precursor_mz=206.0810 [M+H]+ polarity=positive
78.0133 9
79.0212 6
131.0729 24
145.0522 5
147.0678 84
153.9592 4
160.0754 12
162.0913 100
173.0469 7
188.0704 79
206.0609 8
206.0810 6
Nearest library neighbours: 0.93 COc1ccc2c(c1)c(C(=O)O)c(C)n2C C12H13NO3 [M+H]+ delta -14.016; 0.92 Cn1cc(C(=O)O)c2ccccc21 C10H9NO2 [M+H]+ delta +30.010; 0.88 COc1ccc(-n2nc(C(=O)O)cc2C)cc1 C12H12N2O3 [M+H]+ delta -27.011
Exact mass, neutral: 205.0739
Empirical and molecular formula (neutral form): C11H11NO3
Label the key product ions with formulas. 188.0704 C11H10NO2+; 173.0469 C10H7NO2+; 162.0913 C10H12NO+; 160.0754 C10H10NO+; 147.0678 C9H9NO+; 145.0522 C9H7NO+; 131.0729 C9H9N+
Name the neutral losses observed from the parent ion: H2O (water) to 188.0704, CO2 (carbon dioxide) to 162.0913, CH2O2 (formic acid (or H2O + CO)) to 160.0754
Structure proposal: COc1ccc2[nH]c(C)c(C(=O)O)c2c1
Instrument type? Orbitrap ID-X
CE: NCE 30%
